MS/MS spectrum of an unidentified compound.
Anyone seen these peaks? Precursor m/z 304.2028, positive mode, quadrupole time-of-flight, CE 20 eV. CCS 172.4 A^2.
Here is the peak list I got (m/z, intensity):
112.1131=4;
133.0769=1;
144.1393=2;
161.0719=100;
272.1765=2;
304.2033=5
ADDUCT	[M+H]+
FORMULA	C17H25N3O2
SMILES	COC1(CNCc2c[nH]nc2-c2ccc(C)o2)CCCCC1
